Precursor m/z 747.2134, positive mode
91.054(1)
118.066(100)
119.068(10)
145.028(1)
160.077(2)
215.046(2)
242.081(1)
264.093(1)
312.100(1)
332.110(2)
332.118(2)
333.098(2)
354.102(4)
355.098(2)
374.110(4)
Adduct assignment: [2M+H]+
Suggest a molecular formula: C19H14F3N3O2
What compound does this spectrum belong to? 1-[(2S)-2-{3-[difluoro(4-fluorophenyl)methyl]-1,2,4-oxadiazol-5-yl}-2,3-dihydro-1H-indol-1-yl]ethan-1-one
Proposed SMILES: CC(=O)N1c2ccccc2CC1c1nc(C(F)(F)c2ccc(F)cc2)no1
MS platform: Bruker timsTOF Pro 2
Energy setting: 60 eV
Collision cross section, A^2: 256.7
